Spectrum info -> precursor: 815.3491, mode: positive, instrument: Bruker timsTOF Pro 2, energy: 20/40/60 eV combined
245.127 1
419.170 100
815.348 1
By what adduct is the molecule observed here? [2M+Na]+. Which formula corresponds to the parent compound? C21H24N4O4. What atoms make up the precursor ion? C42H48N8NaO8+. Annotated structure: Cc1ccc(C(=O)N2CCC(C)(CNC(=O)c3cc(-c4ccc(C)o4)n[nH]3)C2)o1.
